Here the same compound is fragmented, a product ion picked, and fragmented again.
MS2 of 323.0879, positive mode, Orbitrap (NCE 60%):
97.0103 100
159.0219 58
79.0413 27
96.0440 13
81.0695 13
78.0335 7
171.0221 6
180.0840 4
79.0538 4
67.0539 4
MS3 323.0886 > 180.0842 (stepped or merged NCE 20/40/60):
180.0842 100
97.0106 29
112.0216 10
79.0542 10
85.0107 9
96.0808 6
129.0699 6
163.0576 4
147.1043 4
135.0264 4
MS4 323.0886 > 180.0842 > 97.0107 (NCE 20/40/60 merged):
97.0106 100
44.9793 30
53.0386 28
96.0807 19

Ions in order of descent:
C15H19N2O2S2+ -(C5H5NO2S)-> C10H14NS+ -(C5H9N)-> C5H5S+
{"adduct": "[M+H]+", "formula": "C15H18N2O2S2", "smiles": "O=S(=O)(NCC1(c2ccsc2)CCCC1)c1cccnc1"}
